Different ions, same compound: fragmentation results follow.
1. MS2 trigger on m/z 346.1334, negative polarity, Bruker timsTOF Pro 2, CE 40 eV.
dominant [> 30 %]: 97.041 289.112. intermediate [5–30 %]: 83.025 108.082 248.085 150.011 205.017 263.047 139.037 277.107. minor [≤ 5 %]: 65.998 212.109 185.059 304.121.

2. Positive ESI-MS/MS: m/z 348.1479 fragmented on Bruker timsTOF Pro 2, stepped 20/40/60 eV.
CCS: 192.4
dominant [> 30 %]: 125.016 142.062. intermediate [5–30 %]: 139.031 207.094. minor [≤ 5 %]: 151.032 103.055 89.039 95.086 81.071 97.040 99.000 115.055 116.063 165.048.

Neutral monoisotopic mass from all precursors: 347.1407 from 346.1334 as [M-H]-, 347.1406 from 348.1479 as [M+H]+.
{"formula": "C18H22ClN3O2", "fragments": "from the [M-H]- precursor, 248.085 C14H15ClNO-, 150.011 C8H5ClN-, 108.082 C7H10N-, 97.041 C4H5N2O-, 83.025 C3H3N2O-", "smiles": "Cc1nnc(CC(=O)NC(c2cccc(Cl)c2)C2CCCCC2)o1", "name": "N-[(3-chlorophenyl)(cyclohexyl)methyl]-2-(5-methyl-1,3,4-oxadiazol-2-yl)acetamide"}
